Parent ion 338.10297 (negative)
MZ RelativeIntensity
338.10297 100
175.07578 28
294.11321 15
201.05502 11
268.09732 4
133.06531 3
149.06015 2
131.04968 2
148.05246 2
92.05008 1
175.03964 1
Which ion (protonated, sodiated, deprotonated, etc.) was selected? [M-H]-
Neutral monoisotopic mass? 339.1107
What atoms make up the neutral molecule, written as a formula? C19H17NO5
Can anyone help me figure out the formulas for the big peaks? 294.11321 C18H16NO3-, 201.05502 C12H9O3-, 175.07578 C11H11O2-
List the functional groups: carboxylic acid, amide, benzene ring
Annotation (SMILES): N(C(=O)C1CC1c1ccc2c(c1)OCCO2)c1ccc(C(=O)O)cc1
MS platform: Orbitrap ID-X
Which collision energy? NCE 20%
